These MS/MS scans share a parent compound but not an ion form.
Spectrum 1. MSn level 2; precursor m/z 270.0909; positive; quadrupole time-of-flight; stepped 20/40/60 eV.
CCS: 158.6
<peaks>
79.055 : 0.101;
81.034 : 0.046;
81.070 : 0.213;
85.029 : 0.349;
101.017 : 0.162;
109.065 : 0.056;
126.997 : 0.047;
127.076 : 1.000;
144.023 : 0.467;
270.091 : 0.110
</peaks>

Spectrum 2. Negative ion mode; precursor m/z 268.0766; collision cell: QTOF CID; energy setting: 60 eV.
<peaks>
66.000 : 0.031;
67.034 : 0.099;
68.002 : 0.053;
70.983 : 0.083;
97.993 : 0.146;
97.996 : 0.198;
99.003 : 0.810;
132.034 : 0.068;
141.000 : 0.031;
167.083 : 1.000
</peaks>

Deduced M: 269.0836 from 270.0909 as [M+H]+; 269.0839 from 268.0766 as [M-H]-.
Q: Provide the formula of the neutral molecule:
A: C11H15N3O3S
Q: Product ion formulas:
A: from the [M+H]+ precursor, 144.023 C4H6N3OS+, 127.076 C7H11O2+, 101.017 C3H5N2S+, 85.029 C4H5O2+, 81.070 C6H9+
Q: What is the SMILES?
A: NC(=O)c1cnc(NC(=O)CCC2CCCO2)s1
